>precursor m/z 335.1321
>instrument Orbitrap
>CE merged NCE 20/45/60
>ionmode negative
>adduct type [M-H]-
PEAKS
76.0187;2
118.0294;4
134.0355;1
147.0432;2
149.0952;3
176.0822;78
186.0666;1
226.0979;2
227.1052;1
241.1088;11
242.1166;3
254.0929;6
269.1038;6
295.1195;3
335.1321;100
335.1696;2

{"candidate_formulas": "C16H26F2OS2 (+0.2 ppm), C16H18F2N4O2 (-1.2 ppm), C8H20ClF3N8O (-2.1 ppm), C10H24Cl2F2N6 (-4.1 ppm), C9H23F3N6S2 (+4.8 ppm); 30 CHNOPSFCl formulas within 5 ppm", "formula": "C16H18F2N4O2", "fragments": "254.0929 C14H12N3O2-, 241.1088 C13H13N4O-, 176.0822 C9H10N3O-", "smiles": "c1cc(C(=O)Nc2cc(C3CCCC3)[nH]n2)cnc1OCC(F)F"}
